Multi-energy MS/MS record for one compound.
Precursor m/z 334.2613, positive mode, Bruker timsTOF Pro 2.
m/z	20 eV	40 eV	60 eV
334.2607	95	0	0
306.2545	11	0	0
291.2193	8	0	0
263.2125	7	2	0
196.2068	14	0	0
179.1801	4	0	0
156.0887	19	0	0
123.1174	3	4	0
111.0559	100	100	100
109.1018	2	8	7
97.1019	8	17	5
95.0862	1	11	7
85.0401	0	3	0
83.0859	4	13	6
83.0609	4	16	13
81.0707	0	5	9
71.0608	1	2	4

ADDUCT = [M+H]+
FRAGMENTS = 196.2068 C13H26N+; 156.0887 C5H10N5O+; 97.1019 C7H13+; 95.0862 C7H11+; 83.0859 C6H11+
FORMULA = C18H31N5O
SMILES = NCCn1cc(C(=O)NCC2(C3CCCCC3)CCCCC2)nn1
